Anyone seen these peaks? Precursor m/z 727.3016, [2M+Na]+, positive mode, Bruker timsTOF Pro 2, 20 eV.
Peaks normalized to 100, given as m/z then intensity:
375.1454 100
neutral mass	352.1554
formula	C18H25ClN2O3
